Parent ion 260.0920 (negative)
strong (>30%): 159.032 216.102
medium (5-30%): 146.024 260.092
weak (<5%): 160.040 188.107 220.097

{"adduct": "[M-H]-", "candidate_formulas": "C9H15F4NO3 (+1.8 ppm), C12H17F2NOS (-2.4 ppm), C14H15NO4 (-3.2 ppm), C6H17ClFN5O3 (-4.3 ppm); 9 CHNOPSFCl formulas within 5 ppm", "formula": "C14H15NO4", "neutral_losses": "CO2 (carbon dioxide) to 216.102", "name": "2-(1,3-dioxo-1,3-dihydro-2H-isoindol-2-yl)hexanoic acid", "smiles": "CCCCC(C(=O)O)N1C(=O)c2ccccc2C1=O", "instrument": "Orbitrap ID-X", "collision_energy": "merged NCE 15/20/60"}
